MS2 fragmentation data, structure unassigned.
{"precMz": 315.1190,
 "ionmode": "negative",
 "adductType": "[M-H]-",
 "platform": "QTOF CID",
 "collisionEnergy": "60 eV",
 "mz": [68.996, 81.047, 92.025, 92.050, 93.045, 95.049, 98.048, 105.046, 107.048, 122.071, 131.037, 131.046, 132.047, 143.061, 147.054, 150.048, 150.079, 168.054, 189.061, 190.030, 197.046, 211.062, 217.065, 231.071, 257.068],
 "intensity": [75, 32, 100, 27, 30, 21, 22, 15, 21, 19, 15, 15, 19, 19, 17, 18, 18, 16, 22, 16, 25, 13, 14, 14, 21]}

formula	C12H15F3N6O
smiles	CC1=C(C(=O)NC(C2CC2)C(F)(F)F)Cn2nnnc2N1C
